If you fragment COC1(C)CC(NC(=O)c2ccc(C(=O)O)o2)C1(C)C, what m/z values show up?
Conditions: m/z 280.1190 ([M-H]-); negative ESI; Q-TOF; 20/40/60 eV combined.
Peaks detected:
**INTENSE [30-100%]** 110.024 [C5H4NO2-] / 236.129 [C13H18NO3-]
**MODERATE [5-30%]** 94.029 [C5H4NO-] / 136.040 [C7H6NO2-] / 164.072 [C9H10NO2-]
**FAINT [0-5%]** 109.016 / 204.103 [C12H14NO2-]
CCS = 175.6
